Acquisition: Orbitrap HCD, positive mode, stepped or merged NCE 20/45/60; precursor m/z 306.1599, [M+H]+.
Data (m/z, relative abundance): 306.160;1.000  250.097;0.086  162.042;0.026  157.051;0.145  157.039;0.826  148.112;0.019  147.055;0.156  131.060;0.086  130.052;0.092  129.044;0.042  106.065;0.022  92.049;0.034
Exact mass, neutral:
305.1528
Formulas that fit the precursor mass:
C19H19N3O (-0.6 ppm), C9H17F2N9O (+0.7 ppm), C16H20FN3O2 (-4.4 ppm), C12H16FN9 (+4.4 ppm); 10 CHNOPSFCl formulas within 5 ppm
MolecularFormula:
C19H19N3O
Interpreted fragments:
250.097 C15H12N3O+, 157.039 C9H5N2O+, 131.060 C8H7N2+, 130.052 C8H6N2+, 129.044 C8H5N2+, 92.049 C6H6N+
Suggested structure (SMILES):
CCCCc1ccc(NC(=O)c2ccc3nccnc3c2)cc1
Compound:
N-(4-butylphenyl)quinoxaline-6-carboxamide
